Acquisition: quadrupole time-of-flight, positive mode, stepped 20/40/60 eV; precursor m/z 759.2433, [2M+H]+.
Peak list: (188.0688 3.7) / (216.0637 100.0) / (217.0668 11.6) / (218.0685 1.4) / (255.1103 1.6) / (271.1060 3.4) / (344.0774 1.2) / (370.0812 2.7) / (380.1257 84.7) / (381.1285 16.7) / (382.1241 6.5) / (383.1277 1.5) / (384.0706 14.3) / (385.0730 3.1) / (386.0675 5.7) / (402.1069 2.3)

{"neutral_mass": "379.1177", "formula": "C15H20F3N3O3S", "precursor_ion": "C30H41F6N6O6S2+", "smiles": "CN(C)S(=O)(=O)N(Cc1ccc(C(=O)NCC(F)(F)F)cc1)C1CC1"}
